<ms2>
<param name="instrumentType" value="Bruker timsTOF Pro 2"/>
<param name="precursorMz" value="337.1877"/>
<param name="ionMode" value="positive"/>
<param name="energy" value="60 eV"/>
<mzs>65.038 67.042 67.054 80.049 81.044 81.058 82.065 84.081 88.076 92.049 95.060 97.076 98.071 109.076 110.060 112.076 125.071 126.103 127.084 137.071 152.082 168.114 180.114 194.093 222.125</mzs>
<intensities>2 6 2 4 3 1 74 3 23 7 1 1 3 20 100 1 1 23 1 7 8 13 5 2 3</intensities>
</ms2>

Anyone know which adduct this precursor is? [M+H]+. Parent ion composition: C16H25N4O4+. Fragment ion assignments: 126.103 C6H12N3+, 110.060 C6H8NO+, 109.076 C6H9N2+, 88.076 C4H10NO+, 82.065 C5H8N+. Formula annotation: C16H24N4O4. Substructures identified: amide; lactam; methoxy; piperidine. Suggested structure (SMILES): COCCN1CC(C(=O)N2CCC(c3noc(C)n3)CC2)CC1=O. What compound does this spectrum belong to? 1-(2-methoxyethyl)-4-[4-(5-methyl-1,2,4-oxadiazol-3-yl)piperidine-1-carbonyl]pyrrolidin-2-one.
